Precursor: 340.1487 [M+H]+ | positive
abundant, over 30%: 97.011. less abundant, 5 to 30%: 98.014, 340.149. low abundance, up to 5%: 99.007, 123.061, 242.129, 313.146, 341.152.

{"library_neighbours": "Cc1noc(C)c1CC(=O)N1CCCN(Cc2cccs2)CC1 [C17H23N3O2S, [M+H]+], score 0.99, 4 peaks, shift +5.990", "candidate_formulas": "C19H21N3OS (+2.6 ppm), C21H19F2NO (-6.0 ppm), C11H20ClF2N7O (+8.3 ppm); 50 CHNOPSFCl formulas within 10 ppm", "formula": "C19H21N3OS", "fragments": "97.011 C5H5S+", "groups": "amide, tertiary amine, nitrile, benzene ring, piperidine, thiophene", "smiles": "N#Cc1ccc(C(=O)NCC2CCN(Cc3cccs3)CC2)cc1", "name": "4-cyano-N-({1-[(thiophen-2-yl)methyl]piperidin-4-yl}methyl)benzamide", "instrument": "Bruker timsTOF Pro 2", "collision_energy": "20/40/60 eV combined", "ccs": "185.3"}
